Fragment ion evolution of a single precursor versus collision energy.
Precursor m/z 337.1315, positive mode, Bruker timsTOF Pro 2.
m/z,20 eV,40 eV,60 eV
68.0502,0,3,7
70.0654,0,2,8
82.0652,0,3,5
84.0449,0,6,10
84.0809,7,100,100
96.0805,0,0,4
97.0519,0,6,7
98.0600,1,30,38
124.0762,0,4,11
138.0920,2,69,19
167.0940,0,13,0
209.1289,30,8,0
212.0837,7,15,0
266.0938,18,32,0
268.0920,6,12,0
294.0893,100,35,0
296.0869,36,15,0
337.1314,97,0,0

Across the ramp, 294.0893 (C15H17ClNO3+) is the base peak at the low end and 84.0809 (C5H10N+) at the high end.
Which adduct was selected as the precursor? [M+H]+. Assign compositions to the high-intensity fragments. 294.0893 C15H17ClNO3+, 266.0938 C14H17ClNO2+, 212.0837 C11H15ClNO+, 209.1289 C11H17N2O2+, 138.0920 C8H12NO+, 124.0762 C7H10NO+, 98.0600 C5H8NO+, 84.0809 C5H10N+. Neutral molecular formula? C17H21ClN2O3. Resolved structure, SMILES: C1CC(Oc2ccccc2Cl)CCN1C(=O)C1CC(=O)N(C)C1.
